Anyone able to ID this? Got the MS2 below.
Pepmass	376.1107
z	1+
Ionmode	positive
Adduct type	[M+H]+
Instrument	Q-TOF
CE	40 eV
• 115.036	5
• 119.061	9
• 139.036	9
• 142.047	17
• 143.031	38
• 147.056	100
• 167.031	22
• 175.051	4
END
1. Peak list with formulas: 175.051 C9H7N2O2+; 167.031 C9H5F2O+; 142.047 C7H6F2N+; 139.036 C8H5F2+; 115.036 C6H5F2+
2. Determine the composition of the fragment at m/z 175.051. C9H7N2O2+
3. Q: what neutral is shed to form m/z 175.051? C9H9F2NO2
4. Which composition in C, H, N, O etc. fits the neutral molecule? C18H15F2N3O4
5. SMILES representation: O=C(O)CC(NC(=O)Cn1c(=O)[nH]c2ccccc21)c1ccc(F)cc1F
6. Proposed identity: 3-(2,4-difluorophenyl)-3-[2-(2-oxo-2,3-dihydro-1H-1,3-benzodiazol-1-yl)acetamido]propanoic acid
